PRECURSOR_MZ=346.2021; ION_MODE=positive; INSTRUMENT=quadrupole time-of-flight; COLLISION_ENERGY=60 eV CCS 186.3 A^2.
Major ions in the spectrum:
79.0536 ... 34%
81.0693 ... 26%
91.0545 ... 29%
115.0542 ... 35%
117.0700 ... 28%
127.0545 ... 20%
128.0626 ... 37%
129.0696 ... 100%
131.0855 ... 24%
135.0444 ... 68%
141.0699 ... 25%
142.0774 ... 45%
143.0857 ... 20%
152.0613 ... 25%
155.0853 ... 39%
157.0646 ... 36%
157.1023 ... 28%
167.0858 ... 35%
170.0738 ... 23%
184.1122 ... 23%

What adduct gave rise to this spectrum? [M+H]+. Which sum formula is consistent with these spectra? C20H27NO4. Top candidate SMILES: CC1CC(C(=O)N2CCC(Cc3ccccc3C(=O)O)CC2)CCO1.
